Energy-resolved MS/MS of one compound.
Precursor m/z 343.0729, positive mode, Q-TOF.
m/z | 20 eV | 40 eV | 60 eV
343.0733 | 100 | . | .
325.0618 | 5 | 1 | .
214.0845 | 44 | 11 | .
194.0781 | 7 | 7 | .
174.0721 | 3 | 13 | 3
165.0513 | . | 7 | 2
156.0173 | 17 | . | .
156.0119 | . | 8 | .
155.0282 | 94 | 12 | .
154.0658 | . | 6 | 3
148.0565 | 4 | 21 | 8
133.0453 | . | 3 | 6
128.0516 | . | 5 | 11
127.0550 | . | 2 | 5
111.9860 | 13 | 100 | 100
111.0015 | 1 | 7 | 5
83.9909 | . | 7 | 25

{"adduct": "[M+H]+", "formula": "C15H13F3N2O2S", "smiles": "O=C(c1cscn1)N1CCOC(c2ccccc2C(F)(F)F)C1"}
